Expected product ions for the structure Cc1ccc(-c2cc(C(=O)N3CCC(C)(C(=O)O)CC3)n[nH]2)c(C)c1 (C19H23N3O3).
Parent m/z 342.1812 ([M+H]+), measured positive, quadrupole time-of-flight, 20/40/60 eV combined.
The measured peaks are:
**Large [> 30 %]** 199.087 [C12H11N2O+]	342.182 [C19H24N3O3+]
**Medium [5–30 %]** 144.081	296.176 [C18H22N3O+]	117.070	128.063
